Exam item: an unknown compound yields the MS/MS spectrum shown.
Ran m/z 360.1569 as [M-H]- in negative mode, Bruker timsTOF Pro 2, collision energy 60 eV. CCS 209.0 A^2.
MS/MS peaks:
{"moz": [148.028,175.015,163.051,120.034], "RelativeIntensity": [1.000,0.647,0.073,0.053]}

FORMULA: C18H23N3O5
SMILES: Cn1c(=O)oc2cc(NC(=O)C3CCN(C(=O)OC(C)(C)C)C3)ccc21
